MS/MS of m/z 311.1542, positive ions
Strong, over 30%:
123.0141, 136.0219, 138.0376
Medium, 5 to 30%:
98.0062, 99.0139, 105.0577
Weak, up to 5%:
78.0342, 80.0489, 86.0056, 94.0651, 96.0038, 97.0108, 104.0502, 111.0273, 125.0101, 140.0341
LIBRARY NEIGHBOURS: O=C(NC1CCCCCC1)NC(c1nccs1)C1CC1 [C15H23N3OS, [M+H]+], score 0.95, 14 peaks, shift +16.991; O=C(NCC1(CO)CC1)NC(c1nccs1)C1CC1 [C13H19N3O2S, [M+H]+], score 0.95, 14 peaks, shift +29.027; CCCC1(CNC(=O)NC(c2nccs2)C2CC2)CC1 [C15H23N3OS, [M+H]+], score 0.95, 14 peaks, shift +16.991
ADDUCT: [M+H]+
CANDIDATE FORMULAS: C22H18N2 (-0.2 ppm), C14H22N4O2S (+1.9 ppm), C9H17F3N8O (-2.6 ppm), C13H26O6S (+6.2 ppm), C16H20F2N2O2 (-7.6 ppm); 30 CHNOPSFCl formulas within 10 ppm
FORMULA: C14H22N4O2S
PRECURSOR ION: C14H23N4O2S+
RDBE: 6
SMILES: CC(C)CNC(=O)CNC(=O)NC(c1nccs1)C1CC1
NAME: 2-({[cyclopropyl(1,3-thiazol-2-yl)methyl]carbamoyl}amino)-N-(2-methylpropyl)acetamide
INSTRUMENT: Bruker timsTOF Pro 2
COLLISION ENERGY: 60 eV
CCS: 175.0
